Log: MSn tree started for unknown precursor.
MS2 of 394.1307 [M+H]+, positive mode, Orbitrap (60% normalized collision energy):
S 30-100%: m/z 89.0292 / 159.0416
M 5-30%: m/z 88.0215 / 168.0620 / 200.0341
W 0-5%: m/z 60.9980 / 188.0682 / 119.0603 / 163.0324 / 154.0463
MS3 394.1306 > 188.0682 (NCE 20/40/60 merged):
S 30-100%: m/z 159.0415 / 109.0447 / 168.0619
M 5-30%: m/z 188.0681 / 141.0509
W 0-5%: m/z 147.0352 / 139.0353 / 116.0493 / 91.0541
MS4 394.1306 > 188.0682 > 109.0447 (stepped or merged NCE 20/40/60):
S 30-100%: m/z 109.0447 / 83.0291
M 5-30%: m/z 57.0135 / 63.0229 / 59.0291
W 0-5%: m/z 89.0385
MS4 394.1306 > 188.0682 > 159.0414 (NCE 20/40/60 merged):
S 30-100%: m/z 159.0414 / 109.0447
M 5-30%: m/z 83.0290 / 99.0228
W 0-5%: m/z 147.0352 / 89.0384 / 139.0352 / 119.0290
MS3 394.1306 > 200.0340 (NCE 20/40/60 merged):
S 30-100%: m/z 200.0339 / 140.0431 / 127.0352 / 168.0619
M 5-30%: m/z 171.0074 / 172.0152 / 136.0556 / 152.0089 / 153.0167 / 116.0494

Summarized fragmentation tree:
C18H19F3N5S+ -(C9H10N4S)-> C9H9F3N+ -(C2H3F2N)-> C7H6F+
C18H19F3N5S+ -(C9H10N4S)-> C9H9F3N+ -(CH3N)-> C8H6F3+
formula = C18H18F3N5S
smiles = FC(F)(F)c1ccccc1CNCCCSc1nnnn1-c1ccccc1
